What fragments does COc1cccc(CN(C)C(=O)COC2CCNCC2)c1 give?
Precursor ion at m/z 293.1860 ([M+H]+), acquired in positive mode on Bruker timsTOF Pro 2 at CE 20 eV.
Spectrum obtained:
    {84.0812, 71.8}
    {121.0653, 7.7}
    {210.1127, 100.0}
    {293.1861, 80.6}
CCS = 172.6
